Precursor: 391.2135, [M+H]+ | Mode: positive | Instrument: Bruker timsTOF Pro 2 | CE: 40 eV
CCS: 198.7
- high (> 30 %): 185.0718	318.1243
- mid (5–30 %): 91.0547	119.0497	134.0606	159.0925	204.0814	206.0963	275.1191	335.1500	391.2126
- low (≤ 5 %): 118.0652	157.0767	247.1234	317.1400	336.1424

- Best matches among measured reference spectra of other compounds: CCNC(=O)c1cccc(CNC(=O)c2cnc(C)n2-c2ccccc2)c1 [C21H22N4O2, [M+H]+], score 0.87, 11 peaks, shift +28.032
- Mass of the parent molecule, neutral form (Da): 390.2056
- Possible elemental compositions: C15H28ClFN8O (+0.9 ppm), C23H26N4O2 (+1.7 ppm), C17H28F2N4O4 (-4.2 ppm), C15H27FN6O5 (+9.0 ppm); 77 CHNOPSFCl formulas within 10 ppm
- Elemental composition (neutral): C23H26N4O2
- Do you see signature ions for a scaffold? 91.0547 = benzyl/tropylium
- Chemical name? N-({3-[(butan-2-yl)carbamoyl]phenyl}methyl)-2-methyl-1-phenyl-1H-imidazole-5-carboxamide
- Structure, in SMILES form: CCC(C)NC(=O)c1cccc(CNC(=O)c2cnc(C)n2-c2ccccc2)c1
